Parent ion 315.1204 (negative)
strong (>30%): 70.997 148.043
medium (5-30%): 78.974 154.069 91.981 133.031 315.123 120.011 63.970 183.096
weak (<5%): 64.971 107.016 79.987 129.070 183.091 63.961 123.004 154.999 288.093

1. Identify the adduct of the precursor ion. [M-H]-
2. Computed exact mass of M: 316.1279
3. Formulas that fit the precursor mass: C9H17ClN10O (+0.5 ppm), C14H24N2O2S2 (-0.8 ppm), C13H20N2O7 (+2.0 ppm), C8H22Cl2N8O (-5.3 ppm); 51 CHNOPSFCl formulas within 10 ppm
4. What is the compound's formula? C14H24N2O2S2
5. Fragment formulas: 183.096 C9H15N2S-; 154.069 C8H12NS-; 148.043 C5H10NO2S-; 133.031 C5H9O2S-; 91.981 CH2NO2S-; 78.974 HNO2S-; 70.997 C3H3S-; 64.971 HO2S-
6. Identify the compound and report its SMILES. O=S(=O)(CC1CCC1)NCCc1csc(C(C)(C)C)n1
7. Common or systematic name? N-[2-(2-tert-butyl-1,3-thiazol-4-yl)ethyl]-1-cyclobutylmethanesulfonamide
8. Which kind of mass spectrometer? Bruker timsTOF Pro 2
9. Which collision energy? 40 eV
10. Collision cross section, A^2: 185.0
